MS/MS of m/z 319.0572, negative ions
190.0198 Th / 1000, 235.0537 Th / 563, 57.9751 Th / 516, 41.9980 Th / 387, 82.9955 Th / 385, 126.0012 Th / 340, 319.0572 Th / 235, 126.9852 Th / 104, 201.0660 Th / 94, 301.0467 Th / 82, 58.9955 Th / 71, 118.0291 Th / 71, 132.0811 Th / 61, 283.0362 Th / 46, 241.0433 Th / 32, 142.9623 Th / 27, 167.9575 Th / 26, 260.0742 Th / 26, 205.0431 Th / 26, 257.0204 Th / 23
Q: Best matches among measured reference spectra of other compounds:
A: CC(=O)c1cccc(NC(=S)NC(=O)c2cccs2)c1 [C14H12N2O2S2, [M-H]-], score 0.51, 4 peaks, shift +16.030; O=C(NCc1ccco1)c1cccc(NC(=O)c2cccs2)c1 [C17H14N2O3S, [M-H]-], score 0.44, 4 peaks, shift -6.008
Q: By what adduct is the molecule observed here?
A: [M-H]-
Q: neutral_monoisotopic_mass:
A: 320.0653
Q: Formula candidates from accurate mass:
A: C12H20ClF3S2 (-0.7 ppm), C15H16N2O2S2 (-2.6 ppm), C16H17O3PS (+2.7 ppm), C15H8N6O3 (-4.1 ppm); 44 CHNOPSFCl formulas within 5 ppm
Q: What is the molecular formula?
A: C15H16N2O2S2
Q: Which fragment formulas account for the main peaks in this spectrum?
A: 301.0467 C15H13N2OS2-, 235.0537 C11H11N2O2S-, 190.0198 C9H6N2OS-, 132.0811 C9H10N-, 126.0012 C5H4NOS-, 82.9955 C4H3S-, 57.9751 CNS-, 41.9980 CNO-
Q: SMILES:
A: O=C(NC(=S)N(CCO)Cc1ccccc1)c1cccs1
Q: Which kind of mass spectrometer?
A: Orbitrap ID-X
Q: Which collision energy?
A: NCE 30
